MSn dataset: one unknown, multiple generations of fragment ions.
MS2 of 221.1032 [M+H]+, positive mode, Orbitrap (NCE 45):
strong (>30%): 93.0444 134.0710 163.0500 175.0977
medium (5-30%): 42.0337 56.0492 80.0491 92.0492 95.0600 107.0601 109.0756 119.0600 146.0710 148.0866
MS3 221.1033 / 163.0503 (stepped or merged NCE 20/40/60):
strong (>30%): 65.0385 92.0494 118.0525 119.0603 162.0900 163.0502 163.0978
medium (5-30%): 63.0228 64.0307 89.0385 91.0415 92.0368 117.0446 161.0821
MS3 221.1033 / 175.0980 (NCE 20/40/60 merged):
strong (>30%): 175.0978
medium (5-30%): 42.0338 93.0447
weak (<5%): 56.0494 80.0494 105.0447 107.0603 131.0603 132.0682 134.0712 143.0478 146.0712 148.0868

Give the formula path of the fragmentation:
C10H13N4O2+, minus C2H6N2 gives C8H7N2O2+
C10H13N4O2+, minus CH2O2 gives C9H11N4+
formula	C10H12N4O2
smiles	Cc1nn(C)cc1-c1ccn(CC(=O)O)n1
